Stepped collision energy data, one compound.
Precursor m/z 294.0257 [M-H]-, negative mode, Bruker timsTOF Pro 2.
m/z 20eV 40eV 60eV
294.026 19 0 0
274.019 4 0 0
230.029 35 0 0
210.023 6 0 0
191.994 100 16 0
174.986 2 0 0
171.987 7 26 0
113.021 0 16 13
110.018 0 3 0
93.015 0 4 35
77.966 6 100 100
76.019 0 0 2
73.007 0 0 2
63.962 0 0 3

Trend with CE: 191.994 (C6H4F2NO2S-) dominant early, 77.966 (NO2S-) dominant late.
1. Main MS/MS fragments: 230.029 C9H9FNO3S-; 191.994 C6H4F2NO2S-; 171.987 C6H3FNO2S-; 113.021 C6H3F2-; 93.015 C6H2F-; 77.966 NO2S-
2. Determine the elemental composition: C10H11F2NO5S
3. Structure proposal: CC(O)(CNS(=O)(=O)c1c(F)cccc1F)C(=O)O
